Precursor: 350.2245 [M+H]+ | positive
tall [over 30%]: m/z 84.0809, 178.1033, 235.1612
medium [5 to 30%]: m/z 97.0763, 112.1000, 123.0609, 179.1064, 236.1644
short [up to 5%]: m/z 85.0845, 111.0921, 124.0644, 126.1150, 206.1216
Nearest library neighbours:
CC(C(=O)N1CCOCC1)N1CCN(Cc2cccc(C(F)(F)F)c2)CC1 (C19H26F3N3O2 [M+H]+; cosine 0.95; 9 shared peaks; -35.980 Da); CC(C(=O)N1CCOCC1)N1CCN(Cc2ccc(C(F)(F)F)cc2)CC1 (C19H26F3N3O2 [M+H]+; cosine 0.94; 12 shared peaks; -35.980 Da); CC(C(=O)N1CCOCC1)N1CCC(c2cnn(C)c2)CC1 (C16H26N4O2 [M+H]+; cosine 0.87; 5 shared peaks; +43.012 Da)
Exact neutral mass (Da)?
349.2166
Which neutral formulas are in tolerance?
C21H32ClNO (-0.1 ppm), C19H28FN3O2 (+1.9 ppm), C14H28F5N3O (+5.6 ppm), C12H25F2N9O (+6.3 ppm), C17H36NO2PS (-9.2 ppm); 23 CHNOPSFCl formulas within 10 ppm
Elemental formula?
C19H28FN3O2
Assign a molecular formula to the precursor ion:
C19H29FN3O2+
How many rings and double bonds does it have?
7
Annotated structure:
CC(C(=O)N1CCOCC1)N1CCN(CCc2ccccc2F)CC1
Instrument:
Bruker timsTOF Pro 2
Which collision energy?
40 eV
Collision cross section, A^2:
182.0
